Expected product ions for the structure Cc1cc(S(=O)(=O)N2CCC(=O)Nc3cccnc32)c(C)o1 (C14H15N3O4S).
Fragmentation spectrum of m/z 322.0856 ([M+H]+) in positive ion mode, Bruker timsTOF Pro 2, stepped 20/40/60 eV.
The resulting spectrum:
```
• 322.086,0.31
• 258.124,0.46
• 163.075,0.94
• 162.067,0.13
• 146.074,0.10
• 134.072,1.00
• 120.056,0.89
• 95.050,0.11
```
Ion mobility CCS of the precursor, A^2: 167.3
